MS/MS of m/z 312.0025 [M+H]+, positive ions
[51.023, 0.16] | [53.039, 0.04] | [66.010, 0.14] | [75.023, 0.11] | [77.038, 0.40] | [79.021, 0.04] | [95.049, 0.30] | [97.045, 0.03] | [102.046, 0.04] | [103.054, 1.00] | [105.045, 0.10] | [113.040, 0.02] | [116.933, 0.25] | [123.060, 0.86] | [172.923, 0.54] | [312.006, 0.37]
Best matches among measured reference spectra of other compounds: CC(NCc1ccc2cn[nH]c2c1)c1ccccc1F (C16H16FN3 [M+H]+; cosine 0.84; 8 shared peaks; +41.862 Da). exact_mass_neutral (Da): 310.9957. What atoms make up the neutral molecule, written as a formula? C13H11BrFNO2. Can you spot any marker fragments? 77.038 = phenyl. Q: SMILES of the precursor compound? C(Cc1ccc(F)cc1)NC(=O)c1ccc(Br)o1. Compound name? 5-bromo-N-[2-(4-fluorophenyl)ethyl]-2-furamide. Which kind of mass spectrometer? Orbitrap ID-X, MSn scans merged into one pseudo-MS2. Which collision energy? NCE 20/30/40/60 merged.
